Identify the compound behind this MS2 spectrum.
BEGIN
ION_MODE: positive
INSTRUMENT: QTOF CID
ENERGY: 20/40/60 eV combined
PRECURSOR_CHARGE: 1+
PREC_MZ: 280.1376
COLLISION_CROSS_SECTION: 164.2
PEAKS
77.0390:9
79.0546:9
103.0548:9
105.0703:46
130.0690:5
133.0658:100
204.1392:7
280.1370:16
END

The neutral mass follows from [M+H]+ as 280.1376 - 1.0073 = 279.1303 Da.
Filtering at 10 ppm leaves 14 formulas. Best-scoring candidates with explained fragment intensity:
C12H22FNO3S -0.4 ppm, 70%
C15H21NO2S +3.7 ppm, 100%
C8H18FN7OS +9.2 ppm, 100%
C10H19F2N5S -9.3 ppm, 95%
Equal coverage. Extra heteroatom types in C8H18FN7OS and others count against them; C15H21NO2S stands (+3.7 ppm, RDBE 6).
Fragment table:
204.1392 C13H18NO+, loss of C2H4OS
133.0658 C9H9O+, loss of C6H13NOS
130.0690 C6H12NS+, loss of C9H10O2
105.0703 C8H9+, loss of C7H13NO2S
103.0548 C8H7+, loss of C7H15NO2S
79.0546 C6H7+, loss of C9H15NO2S
77.0390 C6H5+, loss of C9H17NO2S; phenyl
This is 4-(2,3-dimethylbenzoyl)-2,2-dimethyl-1lambda4-thiomorpholin-1-one (C15H21NO2S): Cc1cccc(C(=O)N2CCS(=O)C(C)(C)C2)c1C
Record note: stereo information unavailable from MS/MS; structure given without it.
